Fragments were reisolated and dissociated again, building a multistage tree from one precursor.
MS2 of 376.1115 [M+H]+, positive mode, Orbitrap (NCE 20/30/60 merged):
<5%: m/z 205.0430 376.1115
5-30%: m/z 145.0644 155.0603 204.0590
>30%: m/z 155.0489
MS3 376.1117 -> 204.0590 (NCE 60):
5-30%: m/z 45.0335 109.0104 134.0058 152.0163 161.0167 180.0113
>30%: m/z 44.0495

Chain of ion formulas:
C21H18N3O2S+ -(C11H8O2)-> C10H10N3S+
Q: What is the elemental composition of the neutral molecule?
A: C21H17N3O2S
Q: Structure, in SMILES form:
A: O=C(NCCNC(=O)c1cccc2ccccc12)c1nc2ccccc2s1
